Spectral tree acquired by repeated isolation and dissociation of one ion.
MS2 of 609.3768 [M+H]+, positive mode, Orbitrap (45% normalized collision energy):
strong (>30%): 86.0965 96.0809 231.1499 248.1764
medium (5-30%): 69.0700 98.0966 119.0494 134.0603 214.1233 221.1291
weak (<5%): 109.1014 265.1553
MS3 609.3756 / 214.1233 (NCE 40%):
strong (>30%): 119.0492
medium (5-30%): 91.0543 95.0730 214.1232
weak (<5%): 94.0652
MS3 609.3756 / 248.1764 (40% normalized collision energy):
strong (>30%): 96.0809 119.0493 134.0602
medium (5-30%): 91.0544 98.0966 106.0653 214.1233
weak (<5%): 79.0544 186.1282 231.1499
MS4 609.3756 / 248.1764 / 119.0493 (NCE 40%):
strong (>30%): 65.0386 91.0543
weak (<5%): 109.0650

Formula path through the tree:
C33H49N6O5+, minus C19H33N5O4 gives C14H16NO+
C33H49N6O5+, minus C19H27N3O4 gives C14H22N3O+, minus C6H15N3 gives C8H7O+
- Formula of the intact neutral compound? C33H48N6O5
- Enter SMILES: CCC(C)C(NC(=O)C(CC1CCCCC1)NC(=O)c1ccno1)C(=O)NCc1cccc(C(=O)N2CCC(CN)CC2)c1
